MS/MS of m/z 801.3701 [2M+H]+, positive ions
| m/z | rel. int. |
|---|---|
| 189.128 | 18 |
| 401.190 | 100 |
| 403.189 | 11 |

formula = C22H28N2O3S
name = N-[4-(1,1-dioxo-1lambda6,2-thiazolidin-2-yl)phenyl]-2,4-bis(propan-2-yl)benzamide
smiles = c1(C(C)C)cc(C(C)C)ccc1C(=O)Nc1ccc(N2CCCS2(=O)=O)cc1
instrument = Bruker timsTOF Pro 2
collision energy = 20/40/60 eV combined
ccs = 290.0
